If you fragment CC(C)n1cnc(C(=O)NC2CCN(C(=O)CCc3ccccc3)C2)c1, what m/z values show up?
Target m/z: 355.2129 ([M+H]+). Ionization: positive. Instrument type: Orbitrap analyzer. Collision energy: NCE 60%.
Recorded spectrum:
# intense (30-100%)
70.065 [C4H8N+] 113.035 155.082 [C7H11N2O2+]
# moderate (5-30%)
91.054 [C7H7+] 95.024 [C4H3N2O+] 105.070 [C8H9+] 177.114 [C9H13N4+]
# faint (0-5%)
223.156 [C11H19N4O+]
